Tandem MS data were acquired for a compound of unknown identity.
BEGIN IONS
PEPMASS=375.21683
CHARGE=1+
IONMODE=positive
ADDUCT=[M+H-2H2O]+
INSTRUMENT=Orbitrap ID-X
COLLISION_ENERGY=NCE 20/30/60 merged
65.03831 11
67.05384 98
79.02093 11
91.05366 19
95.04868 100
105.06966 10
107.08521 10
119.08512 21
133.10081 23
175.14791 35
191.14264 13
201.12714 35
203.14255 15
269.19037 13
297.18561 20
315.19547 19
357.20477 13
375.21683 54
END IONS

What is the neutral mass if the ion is [M+H-2H2O]+? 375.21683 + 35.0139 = 410.2307 Da.
Tolerance 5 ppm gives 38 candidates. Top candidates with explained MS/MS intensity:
C22H34O7 +0.6 ppm, 93%
C20H36F2O4S +1.1 ppm, 88%
C15H34N6O5S -1.1 ppm, 90%
C16H35N4O6P +3.1 ppm, 90%
C23H35FO3S +3.9 ppm, 92%
m/z 315.19547: C20H27O3+ (C22H34O7); unassigned (C23H35FO3S).
Selected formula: C22H34O7 (error +0.6 ppm, RDBE 6).
Proposed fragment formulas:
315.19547 C20H27O3+, loss of acetic acid (C2H4O2)
297.18561 C20H25O2+, loss of C2H6O3
203.14255 C14H19O+, loss of C8H12O4
201.12714 C14H17O+, loss of C8H14O4
133.10081 C10H13+, loss of C12H18O5
119.08512 C9H11+, loss of C13H20O5
95.04868 C6H7O+, loss of C16H24O4
91.05366 C7H7+, loss of C15H24O5
67.05384 C5H7+, loss of C17H24O5
Rough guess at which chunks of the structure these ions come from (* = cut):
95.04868 *C(=O)CC(*)(C)C=C
67.05384 *CC(*)(C)C=C
Conclusion: Isoforskolin, C22H34O7, C=CC1(C)CC(=O)C2(O)C(C)(O1)C(O)C(OC(C)=O)C1C(C)(C)CCC(O)C12C.
NP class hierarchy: Terpenoids; Diterpenoids; Labdane diterpenoids
